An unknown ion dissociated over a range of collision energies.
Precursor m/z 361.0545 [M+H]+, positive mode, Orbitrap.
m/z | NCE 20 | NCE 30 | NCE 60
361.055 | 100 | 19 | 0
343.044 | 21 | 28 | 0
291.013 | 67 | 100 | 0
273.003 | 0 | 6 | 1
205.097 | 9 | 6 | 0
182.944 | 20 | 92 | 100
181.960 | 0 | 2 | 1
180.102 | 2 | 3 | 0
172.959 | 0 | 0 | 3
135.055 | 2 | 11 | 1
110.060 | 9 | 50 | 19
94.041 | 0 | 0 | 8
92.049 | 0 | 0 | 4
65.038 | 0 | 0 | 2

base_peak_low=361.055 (C17H18BrN2O2+); base_peak_high=182.944 (C7H4BrO+)
Main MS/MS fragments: 343.044 C17H16BrN2O+, 291.013 C13H12BrN2O+, 182.944 C7H4BrO+, 135.055 C7H7N2O+
Give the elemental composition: C17H17BrN2O2
Chemotaxonomic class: Benzenoids > Benzene and substituted derivatives > Anilides
Suggested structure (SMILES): c1ccc(C(=O)Nc2cccc(NC(=O)CCC)c2)c(Br)c1
